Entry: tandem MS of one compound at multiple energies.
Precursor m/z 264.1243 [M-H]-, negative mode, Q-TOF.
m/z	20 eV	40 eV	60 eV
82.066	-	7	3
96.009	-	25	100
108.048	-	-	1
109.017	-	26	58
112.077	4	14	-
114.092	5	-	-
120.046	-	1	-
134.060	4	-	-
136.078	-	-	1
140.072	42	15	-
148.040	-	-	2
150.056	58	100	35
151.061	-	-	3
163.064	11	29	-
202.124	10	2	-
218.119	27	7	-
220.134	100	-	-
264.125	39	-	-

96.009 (C4H2NO2-) becomes the base peak at high energy, while 220.134 (C13H18NO2-) holds that role at low energy.
Which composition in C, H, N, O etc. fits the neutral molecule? C14H19NO4. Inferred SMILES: CC(C)CC(C(=O)O)N1C(=O)C2CC=CCC2C1=O.
